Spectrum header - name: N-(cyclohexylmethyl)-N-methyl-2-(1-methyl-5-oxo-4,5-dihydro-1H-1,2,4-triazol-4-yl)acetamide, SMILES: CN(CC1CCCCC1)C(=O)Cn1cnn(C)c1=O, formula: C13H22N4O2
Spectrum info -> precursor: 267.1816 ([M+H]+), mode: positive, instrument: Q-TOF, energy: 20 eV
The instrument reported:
strong (>30%): 112.051 [C4H6N3O+] 128.144 [C8H18N+] 140.046 [C5H6N3O2+] 267.182 [C13H23N4O2+]
medium (5-30%): 171.088 [C6H11N4O2+]
